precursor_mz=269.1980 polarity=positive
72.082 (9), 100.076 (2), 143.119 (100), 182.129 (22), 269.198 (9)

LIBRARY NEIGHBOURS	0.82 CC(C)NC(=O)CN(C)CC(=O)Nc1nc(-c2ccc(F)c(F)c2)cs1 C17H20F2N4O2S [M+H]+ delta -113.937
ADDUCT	[M+H]+
FORMULA	C13H24N4O2
FRAGMENTS	182.129 C9H16N3O+, 143.119 C7H15N2O+, 72.082 C4H10N+
SMILES	CC(C)(C)c1nnc(CN(C)CC(=O)NC(C)C)o1
NAME	2-{[(5-tert-butyl-1,3,4-oxadiazol-2-yl)methyl](methyl)amino}-N-(propan-2-yl)acetamide
INSTRUMENT	Bruker timsTOF Pro 2
COLLISION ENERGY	stepped 20/40/60 eV
CCS	170.8
